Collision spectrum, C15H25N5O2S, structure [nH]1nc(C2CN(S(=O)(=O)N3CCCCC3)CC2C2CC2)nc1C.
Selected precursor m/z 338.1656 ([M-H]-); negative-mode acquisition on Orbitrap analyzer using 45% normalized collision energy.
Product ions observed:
162.1031 (rel. int. 100) [C9H12N3-] 91.9807 (rel. int. 45) [CH2NO2S-] 64.9698 (rel. int. 41) [HO2S-] 338.1654 (rel. int. 34) [C15H24N5O2S-] 148.0876 (rel. int. 32) [C8H10N3-] 148.0433 (rel. int. 15) [C5H10NO2S-] 63.9620 (rel. int. 14) [O2S-] 95.0484 (rel. int. 13) [C4H5N3-] 160.0875 (rel. int. 11) [C9H10N3-] 189.1140 (rel. int. 9) [C10H13N4-] 146.0719 (rel. int. 6) [C8H8N3-] 191.1298 (rel. int. 4) [C10H15N4-] 161.0956 (rel. int. 3) [C9H11N3-] 121.0639 (rel. int. 3) [C6H7N3-]
